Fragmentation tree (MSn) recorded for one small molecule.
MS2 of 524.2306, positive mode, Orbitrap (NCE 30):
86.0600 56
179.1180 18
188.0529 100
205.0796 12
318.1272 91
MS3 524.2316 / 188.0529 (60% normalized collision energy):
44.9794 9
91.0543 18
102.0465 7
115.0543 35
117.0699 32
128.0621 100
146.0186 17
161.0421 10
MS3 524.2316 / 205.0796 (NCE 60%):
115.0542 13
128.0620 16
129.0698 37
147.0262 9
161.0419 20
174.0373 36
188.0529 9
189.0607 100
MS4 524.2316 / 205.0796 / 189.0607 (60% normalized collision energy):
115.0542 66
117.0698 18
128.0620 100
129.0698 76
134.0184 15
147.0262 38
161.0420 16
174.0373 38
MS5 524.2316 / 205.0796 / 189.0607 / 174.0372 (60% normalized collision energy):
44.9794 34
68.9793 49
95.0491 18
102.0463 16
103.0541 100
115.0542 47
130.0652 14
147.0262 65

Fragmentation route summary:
C27H34N5O4S+, minus C16H24N4O4 gives C11H10NS+
C27H34N5O4S+, minus C16H21N3O4 gives C11H13N2S+, minus H2N gives C11H11NS+, minus CH3 gives C10H8NS+
Q: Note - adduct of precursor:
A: [M+H]+
Q: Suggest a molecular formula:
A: C27H33N5O4S
Q: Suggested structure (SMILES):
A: Cc1ncsc1-c1ccc(CNC(=O)C2CC(O)CN2C(=O)C(NC(=O)C2(C#N)CC2)C(C)(C)C)cc1
